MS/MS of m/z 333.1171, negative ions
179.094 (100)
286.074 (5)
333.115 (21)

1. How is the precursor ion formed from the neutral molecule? [M-H]-
2. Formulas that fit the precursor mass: C16H16F2N4O2 (+0.7 ppm), C14H24ClN2O3P (+9.2 ppm), C14H18N6O2S (+9.5 ppm); 67 CHNOPSFCl formulas within 10 ppm
3. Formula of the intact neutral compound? C16H16F2N4O2
4. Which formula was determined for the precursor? C16H15F2N4O2-
5. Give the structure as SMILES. Nc1nc(O)cc(C2CCN(C(=O)Cc3cccc(F)c3F)C2)n1
6. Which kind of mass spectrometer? Bruker timsTOF Pro 2
7. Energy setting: 20 eV
8. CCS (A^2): 184.7
